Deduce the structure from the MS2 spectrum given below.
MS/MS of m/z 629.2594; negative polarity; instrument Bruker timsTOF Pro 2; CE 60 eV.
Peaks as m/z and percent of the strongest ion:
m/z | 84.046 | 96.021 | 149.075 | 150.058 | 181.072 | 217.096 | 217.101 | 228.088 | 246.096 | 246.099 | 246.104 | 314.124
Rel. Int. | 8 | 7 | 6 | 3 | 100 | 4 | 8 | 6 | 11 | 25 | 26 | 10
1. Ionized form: [2M-H]-
2. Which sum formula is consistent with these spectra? C15H17N5O3
3. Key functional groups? amide; benzene ring
4. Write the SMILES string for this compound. CN(C(=O)C1CC1)c1ccccc1C(=O)NCc1n[nH]c(=O)[nH]1
